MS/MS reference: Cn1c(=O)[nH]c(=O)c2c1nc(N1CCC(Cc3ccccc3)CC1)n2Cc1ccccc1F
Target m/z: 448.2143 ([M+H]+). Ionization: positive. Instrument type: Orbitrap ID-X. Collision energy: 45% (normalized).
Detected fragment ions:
**high (above 30% of base peak)** 339.1686 [C18H21N5O2+]
**mid (5-30%)** 109.0441 [C7H6F+],181.0588 [C6H7N5O2+],194.0666 [C7H8N5O2+],222.0981 [C9H12N5O2+],248.1138 [C11H14N5O2+],268.1680,338.1606 [C18H20N5O2+]
**low (below 5%)** 193.0715,209.0901 [C8H11N5O2+],296.1629,324.1453 [C17H18N5O2+]
